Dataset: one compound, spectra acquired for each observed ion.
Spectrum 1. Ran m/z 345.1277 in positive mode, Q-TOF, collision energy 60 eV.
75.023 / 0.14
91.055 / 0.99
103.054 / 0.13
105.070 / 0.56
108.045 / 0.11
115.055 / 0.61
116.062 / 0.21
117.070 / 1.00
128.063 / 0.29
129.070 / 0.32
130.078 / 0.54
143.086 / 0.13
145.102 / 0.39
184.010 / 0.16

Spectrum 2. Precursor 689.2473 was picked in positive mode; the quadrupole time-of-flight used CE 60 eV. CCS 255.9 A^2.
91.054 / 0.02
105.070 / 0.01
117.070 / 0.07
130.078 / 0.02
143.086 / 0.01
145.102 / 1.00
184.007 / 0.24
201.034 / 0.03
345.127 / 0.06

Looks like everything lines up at 344.1204 from 345.1277 as [M+H]+; 344.1200 from 689.2473 as [2M+H]+ neutral.
{"formula": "C18H20N2O3S", "fragments": "from the [M+H]+ precursor, 130.078 C10H10+; 117.070 C9H9+; 115.055 C9H7+; 105.070 C8H9+; 91.055 C7H7+", "name": "3-sulfamoyl-N-[(1,2,3,4-tetrahydronaphthalen-1-yl)methyl]benzamide", "smiles": "N(CC1CCCc2ccccc21)C(=O)c1cccc(S(N)(=O)=O)c1"}
